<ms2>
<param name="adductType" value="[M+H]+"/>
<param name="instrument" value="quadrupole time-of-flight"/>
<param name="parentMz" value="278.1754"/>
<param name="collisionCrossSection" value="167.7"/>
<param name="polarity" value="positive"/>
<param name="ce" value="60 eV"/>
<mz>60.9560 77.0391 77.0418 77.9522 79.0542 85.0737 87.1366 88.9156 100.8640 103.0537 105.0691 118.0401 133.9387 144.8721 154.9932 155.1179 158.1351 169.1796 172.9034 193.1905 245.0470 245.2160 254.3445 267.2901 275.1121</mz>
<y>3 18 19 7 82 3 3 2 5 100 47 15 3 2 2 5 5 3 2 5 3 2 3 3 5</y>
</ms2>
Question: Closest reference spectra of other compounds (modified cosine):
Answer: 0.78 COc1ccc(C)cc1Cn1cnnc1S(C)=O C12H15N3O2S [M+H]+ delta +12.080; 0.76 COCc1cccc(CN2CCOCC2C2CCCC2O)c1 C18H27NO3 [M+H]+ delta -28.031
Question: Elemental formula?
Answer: C16H23NO3
Question: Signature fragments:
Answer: 77.0391 = phenyl
Question: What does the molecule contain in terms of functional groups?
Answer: carboxylic acid, amide, benzene ring
Question: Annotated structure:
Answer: CCc1ccc(C(=O)NC(C)(CC(=O)O)C(C)C)cc1
Question: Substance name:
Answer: 3-[(4-ethylphenyl)formamido]-3,4-dimethylpentanoic acid
